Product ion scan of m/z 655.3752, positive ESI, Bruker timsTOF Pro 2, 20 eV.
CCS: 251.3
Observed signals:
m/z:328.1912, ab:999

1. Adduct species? [2M+H]+
2. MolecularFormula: C20H25NO3
